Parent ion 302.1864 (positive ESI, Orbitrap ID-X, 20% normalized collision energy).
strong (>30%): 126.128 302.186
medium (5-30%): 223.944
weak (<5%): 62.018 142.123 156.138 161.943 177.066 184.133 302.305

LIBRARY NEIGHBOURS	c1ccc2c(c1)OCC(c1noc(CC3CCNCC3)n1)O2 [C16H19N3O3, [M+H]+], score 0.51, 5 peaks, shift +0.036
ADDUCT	[M+H]+
CANDIDATE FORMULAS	C17H23N3O2 (+0.3 ppm), C10H23N9S (-2.0 ppm), C12H24ClN7 (+3.2 ppm), C14H24FN3O3 (-3.5 ppm); 9 CHNOPSFCl formulas within 5 ppm
FORMULA	C17H23N3O2
FRAGMENTS	126.128 C8H16N+
RDBE	8
SMILES	CCC1(CO)CCN(C(=O)Cn2cc3ccccc3n2)CC1
